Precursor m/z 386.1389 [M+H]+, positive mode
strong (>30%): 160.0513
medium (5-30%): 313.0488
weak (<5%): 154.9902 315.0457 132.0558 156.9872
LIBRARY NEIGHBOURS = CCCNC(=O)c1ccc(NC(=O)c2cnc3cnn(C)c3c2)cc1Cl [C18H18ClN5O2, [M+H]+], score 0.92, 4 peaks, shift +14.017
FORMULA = C19H20ClN5O2
FRAGMENTS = 313.0488 C15H10ClN4O2+; 160.0513 C8H6N3O+
SMILES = CC(C)CNC(=O)c1ccc(NC(=O)c2cnc3c(cnn3C)c2)cc1Cl
INSTRUMENT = Bruker timsTOF Pro 2
COLLISION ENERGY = 40 eV
CCS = 202.5
